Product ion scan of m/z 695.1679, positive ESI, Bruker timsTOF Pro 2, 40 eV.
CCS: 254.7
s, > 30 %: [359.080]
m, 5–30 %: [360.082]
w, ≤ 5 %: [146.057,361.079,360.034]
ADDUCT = [2M+Na]+
NEUTRAL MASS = 336.0892
FORMULA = C14H16N4O4S
RDBE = 9
SMILES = O=S(=O)(c1ccc2c(c1)OCCCO2)N1CCCn2ncnc21
